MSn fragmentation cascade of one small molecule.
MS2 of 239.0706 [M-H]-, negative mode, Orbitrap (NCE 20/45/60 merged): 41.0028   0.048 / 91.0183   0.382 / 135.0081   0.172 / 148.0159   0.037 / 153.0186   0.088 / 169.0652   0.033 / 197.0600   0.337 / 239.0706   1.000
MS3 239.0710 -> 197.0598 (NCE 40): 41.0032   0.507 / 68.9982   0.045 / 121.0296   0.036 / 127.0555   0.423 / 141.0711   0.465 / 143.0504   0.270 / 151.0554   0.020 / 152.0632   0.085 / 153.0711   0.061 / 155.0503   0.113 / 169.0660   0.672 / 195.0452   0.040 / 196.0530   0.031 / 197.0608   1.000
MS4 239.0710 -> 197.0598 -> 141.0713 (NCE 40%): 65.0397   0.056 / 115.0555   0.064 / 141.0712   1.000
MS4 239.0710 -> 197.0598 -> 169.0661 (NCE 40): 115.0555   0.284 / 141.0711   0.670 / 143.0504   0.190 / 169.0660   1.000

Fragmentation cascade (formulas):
C15H11O3- -(C2H2O)-> C13H9O2- -(C2O2)-> C11H9-
C15H11O3- -(C2H2O)-> C13H9O2- -(CO)-> C12H9O-
- What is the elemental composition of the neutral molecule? C15H12O3
- Can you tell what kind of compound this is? Phenylpropanoids and polyketides / Flavonoids
- Identified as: 7-hydroxyflavanone
- Resolved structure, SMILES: C1(c2ccccc2)CC(=O)c2ccc(O)cc2O1
